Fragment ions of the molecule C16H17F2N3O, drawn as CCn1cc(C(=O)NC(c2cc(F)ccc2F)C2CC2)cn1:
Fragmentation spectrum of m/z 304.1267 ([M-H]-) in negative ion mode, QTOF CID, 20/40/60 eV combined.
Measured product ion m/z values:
strong (>30%): 93.0148 190.0661
medium (5-30%): 92.0264 93.0458 95.0626 113.0201 113.0267 120.0583 133.0322 162.0346 190.0695 217.0771 217.0864 243.0786 243.0816 304.1272
